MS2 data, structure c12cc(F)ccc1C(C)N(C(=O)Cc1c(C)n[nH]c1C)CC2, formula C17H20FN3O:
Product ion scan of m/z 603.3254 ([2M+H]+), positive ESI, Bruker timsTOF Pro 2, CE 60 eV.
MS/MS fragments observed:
(109.076,100) [C6H9N2+]
(166.101,27) [C10H13FN+]
